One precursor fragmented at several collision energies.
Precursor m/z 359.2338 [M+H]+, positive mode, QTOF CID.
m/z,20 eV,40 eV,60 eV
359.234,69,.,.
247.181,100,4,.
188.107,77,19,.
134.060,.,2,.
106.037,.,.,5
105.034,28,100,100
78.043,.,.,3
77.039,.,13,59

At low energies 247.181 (C15H23N2O+) dominates the spectrum; 105.034 (C7H5O+) does so at high energies.
- What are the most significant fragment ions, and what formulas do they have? 247.181 C15H23N2O+; 188.107 C12H14NO+; 105.034 C7H5O+; 77.039 C6H5+
- Formula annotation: C21H30N2O3
- Output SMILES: CCCN(C(=O)C1CCOC1C)C1CCN(C(=O)c2ccccc2)CC1
